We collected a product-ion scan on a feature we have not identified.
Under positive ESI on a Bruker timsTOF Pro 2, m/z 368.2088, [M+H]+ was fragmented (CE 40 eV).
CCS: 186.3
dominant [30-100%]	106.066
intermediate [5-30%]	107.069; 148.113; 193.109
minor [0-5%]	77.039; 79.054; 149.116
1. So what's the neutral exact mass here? 367.2008
2. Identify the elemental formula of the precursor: C20H26N5O2+
3. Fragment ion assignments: 193.109 C9H13N4O+, 148.113 C10H14N+, 106.066 C7H8N+, 77.039 C6H5+
4. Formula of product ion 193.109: C9H13N4O+
5. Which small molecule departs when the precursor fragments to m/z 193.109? C11H13NO
6. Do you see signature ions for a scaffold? 77.039 = phenyl
7. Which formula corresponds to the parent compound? C20H25N5O2
8. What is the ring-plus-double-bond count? 11
9. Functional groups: amide, aniline nitrogen, nitrile, benzene ring, piperazine
10. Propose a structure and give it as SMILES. Cc1nc(C#N)c(N2CCN(C(=O)CN(c3ccccc3)C(C)C)CC2)o1
